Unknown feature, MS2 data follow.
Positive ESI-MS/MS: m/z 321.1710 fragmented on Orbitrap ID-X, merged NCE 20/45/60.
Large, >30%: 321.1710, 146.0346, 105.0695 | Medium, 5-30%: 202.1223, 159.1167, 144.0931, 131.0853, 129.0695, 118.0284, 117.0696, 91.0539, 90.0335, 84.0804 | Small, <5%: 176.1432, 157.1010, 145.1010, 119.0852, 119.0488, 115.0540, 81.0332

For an [M+H]+ ion, the uncharged species has mass 321.1710 - 1.0073 = 320.1637 Da.
At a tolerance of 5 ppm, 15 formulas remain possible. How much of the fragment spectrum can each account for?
C19H20N4O 0.0 ppm, 100%
C11H22ClFN8 -0.9 ppm, 66%
C9H18F2N10O +1.3 ppm, 67%
C16H21FN4O2 -3.5 ppm, 100%
C12H17FN10 +4.9 ppm, 65%
Tied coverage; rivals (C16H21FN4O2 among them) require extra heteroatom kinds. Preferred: C19H20N4O, 0.0 ppm, RDBE 12.
Top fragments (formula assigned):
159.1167 C12H15+, loss of C7H6N4O
146.0346 C7H4N3O+, loss of C12H17N
144.0931 C11H12+, loss of C8H9N4O
131.0853 C10H11+, loss of C9H10N4O
129.0695 C10H9+, loss of C9H12N4O
117.0696 C9H9+, loss of C10H12N4O
105.0695 C8H9+, loss of C11H12N4O
91.0539 C7H7+, loss of C12H14N4O; benzyl/tropylium
90.0335 C6H4N+, loss of C13H17N3O
Pretty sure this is Cc1ccccc1C1CCN(C(=O)c2ccc3n[nH]nc3c2)CC1 - formula checks out as C19H20N4O.
